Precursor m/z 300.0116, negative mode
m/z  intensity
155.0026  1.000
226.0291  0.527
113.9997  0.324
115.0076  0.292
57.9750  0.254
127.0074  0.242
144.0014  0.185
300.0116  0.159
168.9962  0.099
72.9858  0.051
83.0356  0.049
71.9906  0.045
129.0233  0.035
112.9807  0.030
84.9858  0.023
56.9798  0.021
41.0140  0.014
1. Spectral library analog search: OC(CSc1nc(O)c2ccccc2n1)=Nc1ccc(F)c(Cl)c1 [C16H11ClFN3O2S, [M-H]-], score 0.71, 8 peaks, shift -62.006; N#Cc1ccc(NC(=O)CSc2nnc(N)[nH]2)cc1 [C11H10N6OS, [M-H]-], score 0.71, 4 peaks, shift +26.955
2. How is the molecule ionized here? [M-H]-
3. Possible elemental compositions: C7H7ClF3N5O3 (-0.2 ppm), C15H5F2NO4 (+0.7 ppm), C9H7N3O9 (+2.2 ppm), C10H9ClFN5OS (-3.9 ppm); 30 CHNOPSFCl formulas within 5 ppm
4. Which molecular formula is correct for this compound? C10H9ClFN5OS
5. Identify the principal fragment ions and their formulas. 155.0026 C4H3N4OS-, 57.9750 CNS-
6. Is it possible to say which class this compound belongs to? Anilides
7. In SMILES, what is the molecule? c1(F)ccc(NC(=O)CSc2n[nH]c(N)n2)cc1Cl
8. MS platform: Orbitrap ID-X
9. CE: merged NCE 20/30/60
